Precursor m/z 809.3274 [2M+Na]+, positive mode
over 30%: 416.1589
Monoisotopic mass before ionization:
393.1689
Formula:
C22H23N3O4
Assign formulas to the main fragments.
416.1589 C22H23N3NaO4+
Degrees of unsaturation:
13
Instrument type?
Bruker timsTOF Pro 2
CE:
40 eV
CCS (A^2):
275.6
